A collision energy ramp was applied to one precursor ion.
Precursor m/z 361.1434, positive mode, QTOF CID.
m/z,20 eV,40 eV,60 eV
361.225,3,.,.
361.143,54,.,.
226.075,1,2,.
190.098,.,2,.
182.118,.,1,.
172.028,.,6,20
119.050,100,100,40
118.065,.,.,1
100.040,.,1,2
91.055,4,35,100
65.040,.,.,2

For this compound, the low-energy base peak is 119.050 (C8H7O+) and the high-energy base peak is 91.055 (C7H7+).
The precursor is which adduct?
[M+H]+
Which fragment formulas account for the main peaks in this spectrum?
172.028 C6H7ClN3O+; 119.050 C8H7O+; 91.055 C7H7+
Anyone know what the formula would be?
C18H21ClN4O2
Give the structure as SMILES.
Cc1ccccc1C(=O)NC1CCN(c2cnn(C)c(=O)c2Cl)CC1
